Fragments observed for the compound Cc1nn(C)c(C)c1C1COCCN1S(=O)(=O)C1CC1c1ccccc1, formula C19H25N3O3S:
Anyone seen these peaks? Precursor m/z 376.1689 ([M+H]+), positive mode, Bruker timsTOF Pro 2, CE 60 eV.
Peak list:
mass=180.114;height=149(C9H14N3O+)  mass=166.098;height=99(C8H12N3O+)  mass=150.103;height=117(C8H12N3+)  mass=138.104;height=165(C7H12N3+)  mass=137.108;height=304(C8H13N2+)  mass=136.088;height=1000(C7H10N3+)  mass=135.092;height=83(C8H11N2+)  mass=123.092;height=174(C7H11N2+)  mass=122.073;height=384  mass=121.076;height=183(C7H9N2+)  mass=119.061;height=108(C7H7N2+)  mass=117.070;height=428(C9H9+)  mass=115.055;height=867(C9H7+)  mass=111.092;height=262(C6H11N2+)  mass=110.084;height=179(C6H10N2+)  mass=109.077;height=182(C6H9N2+)  mass=108.068;height=83(C6H8N2+)  mass=107.061;height=109(C6H7N2+)  mass=91.055;height=420(C7H7+)  mass=82.066;height=204
